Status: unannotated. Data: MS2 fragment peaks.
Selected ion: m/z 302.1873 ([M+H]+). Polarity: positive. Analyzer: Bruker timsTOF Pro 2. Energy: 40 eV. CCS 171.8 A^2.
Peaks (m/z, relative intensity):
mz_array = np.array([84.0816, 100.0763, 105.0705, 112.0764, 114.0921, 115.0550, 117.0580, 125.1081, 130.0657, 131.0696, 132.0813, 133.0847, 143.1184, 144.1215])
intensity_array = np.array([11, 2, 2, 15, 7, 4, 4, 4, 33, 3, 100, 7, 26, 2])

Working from [M+H]+: M = 302.1873 - 1.0073 = 301.1800 Da.
For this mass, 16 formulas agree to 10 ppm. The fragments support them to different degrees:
C8H25FN7O2P +2.9 ppm, 70%
C17H23N3O2 +3.3 ppm, 96%
C10H20FN9O +8.4 ppm, 78%
Top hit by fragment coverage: C17H23N3O2 [+3.3 ppm, RDBE 8]
Working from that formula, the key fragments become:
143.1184 C7H15N2O+, loss of C10H9NO
132.0813 C9H10N+, loss of C8H14N2O2
130.0657 C9H8N+, loss of C8H16N2O2
125.1081 C7H13N2+, loss of C10H11NO2
117.0580 C8H7N+, loss of C9H17N2O2
115.0550 C9H7+, loss of C8H17N3O2
114.0921 C6H12NO+, loss of C11H12N2O
112.0764 C6H10NO+, loss of C11H14N2O
84.0816 C5H10N+, loss of C12H14N2O2; tetrahydropyridinium (piperidine type)
Annotation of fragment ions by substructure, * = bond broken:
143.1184 *N1CCCC(C(=O)NC)C1
132.0813 *C1Cc2ccccc2CN1
130.0657 *C1Cc2ccccc2CN1
117.0580 *Cc1ccccc1CN*
Answer: C17H23N3O2, CNC(=O)C1CCCN(C(=O)C2Cc3ccccc3CN2)C1
